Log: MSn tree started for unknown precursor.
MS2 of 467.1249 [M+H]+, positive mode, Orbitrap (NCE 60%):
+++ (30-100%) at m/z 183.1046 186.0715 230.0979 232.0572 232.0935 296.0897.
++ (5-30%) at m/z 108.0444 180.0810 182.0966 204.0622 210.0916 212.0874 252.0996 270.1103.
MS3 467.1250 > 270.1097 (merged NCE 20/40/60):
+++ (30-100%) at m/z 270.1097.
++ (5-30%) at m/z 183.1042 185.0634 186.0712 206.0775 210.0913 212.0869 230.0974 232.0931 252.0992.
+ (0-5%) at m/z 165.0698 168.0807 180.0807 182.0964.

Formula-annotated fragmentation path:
C22H22F3N2O4S+ -(C8H7NO3S)-> C14H15F3NO+
formula	C22H21F3N2O4S
smiles	Cc1c(C(=O)Nc2ccc(S(C)(=O)=O)cc2)cn(CCO)c1-c1ccccc1C(F)(F)F
name	Esaxerenone
